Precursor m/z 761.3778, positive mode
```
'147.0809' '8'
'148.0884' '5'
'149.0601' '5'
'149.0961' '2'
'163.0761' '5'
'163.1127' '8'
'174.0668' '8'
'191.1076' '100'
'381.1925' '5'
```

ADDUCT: [2M+H]+
FORMULA: C21H24N4O3
PRECURSOR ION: C42H49N8O6+
FRAGMENTS: 191.1076 C12H15O2+; 174.0668 C9H8N3O+; 163.1127 C11H15O+
SMILES: CCOc1cc2c(cc1CNC(=O)c1ccc3c(c1)nnn3CC)OC(C)C2
INSTRUMENT: Bruker timsTOF Pro 2
COLLISION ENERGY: 60 eV
CCS: 271.6
